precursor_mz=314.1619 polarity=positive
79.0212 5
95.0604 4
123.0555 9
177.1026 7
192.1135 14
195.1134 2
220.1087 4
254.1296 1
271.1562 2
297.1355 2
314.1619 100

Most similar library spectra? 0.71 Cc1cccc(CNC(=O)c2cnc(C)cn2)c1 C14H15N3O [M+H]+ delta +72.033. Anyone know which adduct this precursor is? [M+H]+. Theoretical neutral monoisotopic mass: 313.1539. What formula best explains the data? C16H19N5O2. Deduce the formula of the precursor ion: C16H20N5O2+. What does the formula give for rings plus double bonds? 10. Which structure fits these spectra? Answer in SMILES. n1c(CNC(=O)c2cnnc(C)c2)cccc1N1CCOCC1. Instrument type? Orbitrap ID-X. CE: 20% (normalized).
